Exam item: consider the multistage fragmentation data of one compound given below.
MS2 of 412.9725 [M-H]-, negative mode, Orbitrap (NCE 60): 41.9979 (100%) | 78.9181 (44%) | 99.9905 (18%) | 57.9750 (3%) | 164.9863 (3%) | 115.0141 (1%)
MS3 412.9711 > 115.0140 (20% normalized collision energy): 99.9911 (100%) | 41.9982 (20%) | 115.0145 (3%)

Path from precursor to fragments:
C14H11BrFN4O3S- -(C11H8BrFN2S)-> C3H3N2O3-
{"formula": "C14H12BrFN4O3S", "smiles": "COC(=O)NNC(=O)c1nc(SCc2ccc(F)cc2)ncc1Br"}
